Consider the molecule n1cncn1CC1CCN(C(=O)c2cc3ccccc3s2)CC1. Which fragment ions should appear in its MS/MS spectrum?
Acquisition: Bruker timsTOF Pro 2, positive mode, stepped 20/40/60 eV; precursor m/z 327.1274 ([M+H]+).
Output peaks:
strong (>30%): 161.0061 [C9H5OS+]
medium (5-30%): 89.0392 133.0110 [C8H5S+] 327.1280 [C17H19N4OS+]
weak (<5%): 258.0951 [C15H16NOS+]
